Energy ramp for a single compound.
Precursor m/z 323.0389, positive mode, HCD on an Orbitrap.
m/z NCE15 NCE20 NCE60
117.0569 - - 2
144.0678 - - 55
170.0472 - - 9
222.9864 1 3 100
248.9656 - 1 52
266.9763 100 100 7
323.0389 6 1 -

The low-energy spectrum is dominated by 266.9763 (C10H8BrN2O2+), the high-energy spectrum by 222.9864 (C9H8BrN2+).
1. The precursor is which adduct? [M+H]+
2. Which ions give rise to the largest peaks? 266.9763 C10H8BrN2O2+; 248.9656 C10H6BrN2O+; 222.9864 C9H8BrN2+; 144.0678 C9H8N2+
3. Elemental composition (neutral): C14H15BrN2O2
4. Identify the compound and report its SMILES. CC(C)(C)OC(=O)Nc1cnc2ccc(Br)cc2c1
